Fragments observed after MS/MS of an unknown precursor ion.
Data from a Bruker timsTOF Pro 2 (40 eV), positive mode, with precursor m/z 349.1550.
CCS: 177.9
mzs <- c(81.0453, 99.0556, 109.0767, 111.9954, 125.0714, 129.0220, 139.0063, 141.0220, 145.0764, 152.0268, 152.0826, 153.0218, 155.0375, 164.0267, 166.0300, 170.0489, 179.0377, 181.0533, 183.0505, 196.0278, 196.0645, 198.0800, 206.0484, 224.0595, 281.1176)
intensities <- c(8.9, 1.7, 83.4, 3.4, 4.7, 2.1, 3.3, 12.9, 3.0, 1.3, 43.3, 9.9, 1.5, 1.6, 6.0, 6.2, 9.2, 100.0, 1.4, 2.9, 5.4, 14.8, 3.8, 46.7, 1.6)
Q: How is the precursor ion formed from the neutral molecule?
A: [M+H]+
Q: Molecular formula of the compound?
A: C16H21ClN6O
Q: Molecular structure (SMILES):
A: O=C(NCCCn1cccn1)NC1CCN(c2ncccc2Cl)C1
